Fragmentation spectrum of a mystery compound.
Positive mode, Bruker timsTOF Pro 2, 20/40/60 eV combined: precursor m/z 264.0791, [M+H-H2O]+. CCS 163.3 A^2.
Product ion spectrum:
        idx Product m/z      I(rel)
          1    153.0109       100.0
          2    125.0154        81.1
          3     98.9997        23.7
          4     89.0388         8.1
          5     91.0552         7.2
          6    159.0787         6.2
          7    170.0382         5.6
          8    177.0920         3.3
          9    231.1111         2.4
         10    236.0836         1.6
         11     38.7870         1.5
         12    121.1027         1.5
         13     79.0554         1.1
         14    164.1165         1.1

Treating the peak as [M+H-H2O]+ leaves a neutral of 264.0791 + 17.0033 = 281.0824 Da.
Taking C14H16ClNO3 from the 32 candidates at 10 ppm (+1.8 ppm error, RDBE 7).
Breaking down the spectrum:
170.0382 C8H9ClNO+, loss of C6H6O
153.0109 C8H6ClO+, loss of C6H9NO
125.0154 C7H6Cl+, loss of C7H9NO2; chlorobenzyl
91.0552 C7H7+, loss of C7H8ClNO2
89.0388 C7H5+, loss of C7H10ClNO2
Answer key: 1-{[(3-chloro-2-methylphenyl)formamido]methyl}cyclobutane-1-carboxylic acid (C14H16ClNO3); SMILES Cc1c(Cl)cccc1C(=O)NCC1(C(=O)O)CCC1
